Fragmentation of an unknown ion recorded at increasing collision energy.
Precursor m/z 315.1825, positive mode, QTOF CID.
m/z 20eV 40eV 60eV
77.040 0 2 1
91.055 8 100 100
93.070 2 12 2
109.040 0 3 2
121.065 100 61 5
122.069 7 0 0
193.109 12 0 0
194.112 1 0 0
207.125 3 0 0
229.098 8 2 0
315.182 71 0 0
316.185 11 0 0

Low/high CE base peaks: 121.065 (C8H9O+) / 91.055 (C7H7+).
Give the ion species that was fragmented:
[M+H]+
Formula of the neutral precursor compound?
C17H22N4O2
Can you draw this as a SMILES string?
COc1ccccc1CN1CCN(C(=O)c2cc(C)n[nH]2)CC1
